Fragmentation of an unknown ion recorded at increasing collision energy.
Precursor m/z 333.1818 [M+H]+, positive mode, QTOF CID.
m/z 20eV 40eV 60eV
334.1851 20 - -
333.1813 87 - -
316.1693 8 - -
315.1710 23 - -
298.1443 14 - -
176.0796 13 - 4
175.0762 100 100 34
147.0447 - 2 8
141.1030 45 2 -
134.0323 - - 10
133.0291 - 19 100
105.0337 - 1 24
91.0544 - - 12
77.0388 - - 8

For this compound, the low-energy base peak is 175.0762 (C11H11O2+) and the high-energy base peak is 133.0291 (C8H5O2+).
{"fragments": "315.1710 C18H23N2O3+; 298.1443 C18H20NO3+; 175.0762 C11H11O2+; 141.1030 C7H13N2O+; 133.0291 C8H5O2+; 105.0337 C7H5O+; 91.0544 C7H7+", "formula": "C18H24N2O4", "smiles": "CC1(C)COc2c(C(=O)N3CCCC(O)(CC(N)=O)C3)cccc21"}
